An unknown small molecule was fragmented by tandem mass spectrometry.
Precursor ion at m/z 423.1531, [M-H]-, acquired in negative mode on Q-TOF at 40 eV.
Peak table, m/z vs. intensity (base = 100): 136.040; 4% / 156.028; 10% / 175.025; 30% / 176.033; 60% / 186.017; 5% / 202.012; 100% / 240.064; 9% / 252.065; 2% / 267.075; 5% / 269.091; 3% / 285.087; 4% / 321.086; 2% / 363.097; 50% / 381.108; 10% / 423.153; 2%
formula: C21H23F3N2O4
smiles: CCCOc1ccc(C(F)(F)F)cc1NC(=O)C1CCN(C(=O)c2ccco2)CC1
name: 1-(furan-2-carbonyl)-N-[2-propoxy-5-(trifluoromethyl)phenyl]piperidine-4-carboxamide
